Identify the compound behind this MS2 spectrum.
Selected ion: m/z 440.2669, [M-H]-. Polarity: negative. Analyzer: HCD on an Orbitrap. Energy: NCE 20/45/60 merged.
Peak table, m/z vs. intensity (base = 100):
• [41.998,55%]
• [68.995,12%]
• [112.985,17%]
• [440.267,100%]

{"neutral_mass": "441.2740", "precursor_ion": "C24H34N5O3-", "formula": "C24H35N5O3", "smiles": "CC(C)Cn1c(=O)[nH]c(=O)c2c(C(=O)N3CCCC34CCN(C)CC4)cc(C(C)C)nc21"}
